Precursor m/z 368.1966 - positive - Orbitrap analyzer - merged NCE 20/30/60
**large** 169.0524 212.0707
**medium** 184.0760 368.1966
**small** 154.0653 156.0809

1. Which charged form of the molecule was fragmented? [M+H]+
2. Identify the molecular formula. C21H25N3O3
3. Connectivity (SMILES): COc1ccc(C(=O)N2CCC(N(C)C(C)=O)CC2)cc1-c1ccccn1
